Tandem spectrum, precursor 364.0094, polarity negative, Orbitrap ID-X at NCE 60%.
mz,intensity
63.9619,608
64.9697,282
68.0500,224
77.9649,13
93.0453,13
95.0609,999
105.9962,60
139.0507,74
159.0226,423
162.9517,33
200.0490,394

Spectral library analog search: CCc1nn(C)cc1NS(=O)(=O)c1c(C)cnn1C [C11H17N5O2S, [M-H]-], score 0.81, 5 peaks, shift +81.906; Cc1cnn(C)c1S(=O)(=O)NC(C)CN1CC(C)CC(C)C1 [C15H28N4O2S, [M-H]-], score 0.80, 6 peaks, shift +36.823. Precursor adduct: [M-H]-. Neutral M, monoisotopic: 365.0168. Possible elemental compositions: C13H14Cl2FN3O2S (-0.3 ppm), C10H17ClFNO6S2 (-0.8 ppm), C13H11Cl2F6N (-1.6 ppm), C13H16ClNO5S2 (+2.3 ppm), C11H19Cl2FNO3PS (-4.8 ppm); 75 CHNOPSFCl formulas within 5 ppm. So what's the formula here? C13H14Cl2FN3O2S. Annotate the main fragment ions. 159.0226 C5H7N2O2S-, 95.0609 C5H7N2-, 63.9619 O2S-. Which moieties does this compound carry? sulfonamide; benzene ring; pyrazole; aryl fluoride; aryl chloride. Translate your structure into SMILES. Cc1cnn(C)c1S(=O)(=O)NC(C)c1cc(F)c(Cl)cc1Cl. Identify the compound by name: N-[1-(2,4-dichloro-5-fluorophenyl)ethyl]-1,4-dimethyl-1H-pyrazole-5-sulfonamide.
